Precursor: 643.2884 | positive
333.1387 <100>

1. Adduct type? [2M+Na]+
2. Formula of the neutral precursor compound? C16H20F2N2O2
3. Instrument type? Bruker timsTOF Pro 2
4. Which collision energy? 40 eV
5. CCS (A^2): 245.8
